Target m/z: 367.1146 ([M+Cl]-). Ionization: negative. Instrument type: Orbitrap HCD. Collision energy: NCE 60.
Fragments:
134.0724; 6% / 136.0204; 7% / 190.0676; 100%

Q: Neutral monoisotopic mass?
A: 332.1449
Q: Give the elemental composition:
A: C17H18F2N4O
Q: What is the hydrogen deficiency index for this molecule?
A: 10
Q: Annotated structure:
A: Cc1ccc(N2CCCC(C(=O)Nc3ccc(F)cc3F)C2)nn1
Q: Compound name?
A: N-(2,4-difluorophenyl)-1-(6-methylpyridazin-3-yl)piperidine-3-carboxamide
